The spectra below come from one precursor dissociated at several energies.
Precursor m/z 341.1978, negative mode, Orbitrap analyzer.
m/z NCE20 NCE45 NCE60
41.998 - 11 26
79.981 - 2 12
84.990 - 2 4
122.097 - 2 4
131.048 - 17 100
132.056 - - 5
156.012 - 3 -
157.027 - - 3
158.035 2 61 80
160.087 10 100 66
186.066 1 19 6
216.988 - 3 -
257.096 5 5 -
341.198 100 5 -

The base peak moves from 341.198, C19H25N4O2-, at the lowest energy to 131.048, C7H5N3-, at the highest.
Question: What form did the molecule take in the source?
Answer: [M-H]-
Question: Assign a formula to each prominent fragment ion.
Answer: 186.066 C10H8N3O-; 160.087 C9H10N3-; 158.035 C8H4N3O-; 131.048 C7H5N3-; 41.998 CNO-
Question: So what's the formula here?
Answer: C19H26N4O2
Question: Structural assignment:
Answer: CCn1ncc2ccc(NC(=O)N3CCCC3C3CCOCC3)cc21
